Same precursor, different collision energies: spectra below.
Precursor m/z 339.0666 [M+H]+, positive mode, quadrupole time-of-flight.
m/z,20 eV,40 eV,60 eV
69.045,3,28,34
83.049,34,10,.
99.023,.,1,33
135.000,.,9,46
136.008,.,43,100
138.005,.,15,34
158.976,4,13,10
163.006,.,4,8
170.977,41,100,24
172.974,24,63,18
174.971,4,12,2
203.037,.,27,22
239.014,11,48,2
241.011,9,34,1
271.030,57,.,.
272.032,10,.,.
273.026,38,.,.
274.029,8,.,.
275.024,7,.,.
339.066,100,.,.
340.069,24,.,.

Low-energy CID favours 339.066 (C16H17Cl2N2O2+), whereas high-energy CID favours 136.008 (C8H5Cl+).
{"fragments": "271.030 C13H13Cl2O2+; 239.014 C11H9Cl2N2+; 203.037 C11H8ClN2+; 170.977 C8H5Cl2+; 158.976 C7H5Cl2+; 136.008 C8H5Cl+; 135.000 C8H4Cl+; 83.049 C5H7O+", "formula": "C16H16Cl2N2O2", "smiles": "C=CCCC(=O)OC(Cn1ccnc1)c1ccc(Cl)cc1Cl", "name": "1-(2,4-dichlorophenyl)-2-(1H-imidazol-1-yl)ethyl pent-4-enoate"}
